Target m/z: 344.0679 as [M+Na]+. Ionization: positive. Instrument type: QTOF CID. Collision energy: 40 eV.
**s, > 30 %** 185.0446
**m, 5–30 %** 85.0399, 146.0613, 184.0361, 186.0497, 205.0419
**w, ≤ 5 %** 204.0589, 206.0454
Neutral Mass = 321.0783
Precursor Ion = C14H15N3NaO4S+
Fragments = 204.0589 C10H10N3S+, 185.0446 C9H8NNaO2+, 184.0361 C9H7NNaO2+
Formula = C14H15N3O4S
Rdbe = 9
Groups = carboxylic acid, aniline nitrogen, sulfonamide, benzene ring, pyrazole
Smiles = Cc1c(S(=O)(=O)N2CCc3cccc(C(=O)O)c32)cnn1C
